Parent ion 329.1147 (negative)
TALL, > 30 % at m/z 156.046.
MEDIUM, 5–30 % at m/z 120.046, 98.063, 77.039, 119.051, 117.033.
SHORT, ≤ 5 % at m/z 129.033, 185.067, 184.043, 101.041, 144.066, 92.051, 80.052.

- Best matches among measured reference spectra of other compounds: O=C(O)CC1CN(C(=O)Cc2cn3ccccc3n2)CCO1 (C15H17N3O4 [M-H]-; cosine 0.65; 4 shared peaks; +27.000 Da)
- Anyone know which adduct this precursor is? [M-H]-
- Formula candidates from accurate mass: C17H18N2O5 (+1.2 ppm), C10H15FN8O4 (+5.9 ppm), C13H19F5N2S (+9.3 ppm), C14H28Cl2O2S (+9.9 ppm); 64 CHNOPSFCl formulas within 10 ppm
- Proposed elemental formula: C17H18N2O5
- Formula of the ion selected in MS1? C17H17N2O5-
- The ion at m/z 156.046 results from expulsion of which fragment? C7H11NO4
- Substructure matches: carboxylic acid, amide, benzene ring, morpholine
- Identify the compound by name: 2-{4-[2-(2-phenyl-1,3-oxazol-4-yl)acetyl]morpholin-2-yl}acetic acid
- Write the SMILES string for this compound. O=C(O)CC1CN(C(=O)Cc2coc(-c3ccccc3)n2)CCO1
- MS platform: Bruker timsTOF Pro 2
- Energy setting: 60 eV
- Collision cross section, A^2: 185.0
